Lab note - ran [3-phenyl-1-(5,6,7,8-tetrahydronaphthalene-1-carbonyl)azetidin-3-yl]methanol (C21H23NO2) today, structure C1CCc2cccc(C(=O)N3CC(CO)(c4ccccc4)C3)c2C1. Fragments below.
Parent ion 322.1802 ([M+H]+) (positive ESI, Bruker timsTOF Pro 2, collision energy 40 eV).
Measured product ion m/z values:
S [>30%] | 91.0552 [C7H7+]; 131.0863 [C10H11+]; 159.0815 [C11H11O+]
M [5-30%] | 116.0625 [C9H8+]; 117.0706 [C9H9+]; 129.0708 [C10H9+]; 188.1076 [C12H14NO+]; 322.1810 [C21H24NO2+]
W [<5%] | 115.0556 [C9H7+]; 128.0628 [C10H8+]; 157.0656 [C11H9O+]; 158.0972 [C11H12N+]
Collision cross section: 180.4
